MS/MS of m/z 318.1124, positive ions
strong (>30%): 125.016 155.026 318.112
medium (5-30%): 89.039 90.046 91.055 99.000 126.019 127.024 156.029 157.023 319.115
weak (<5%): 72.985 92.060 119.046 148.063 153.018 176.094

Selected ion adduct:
[M+H]+
From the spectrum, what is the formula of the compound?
C15H16ClN5O
Assign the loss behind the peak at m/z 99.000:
C10H13N5O
Peaks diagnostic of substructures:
91.055 = benzyl/tropylium
Functional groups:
methoxy; benzene ring; imidazole; pyrimidine; aryl chloride
Annotated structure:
CCn1cnc2c(NCc3cccc(Cl)c3OC)ncnc21
What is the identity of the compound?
N-[(3-chloro-2-methoxyphenyl)methyl]-9-ethyl-9H-purin-6-amine
Instrument:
Bruker timsTOF Pro 2
Energy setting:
20/40/60 eV combined
Collision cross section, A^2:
171.9
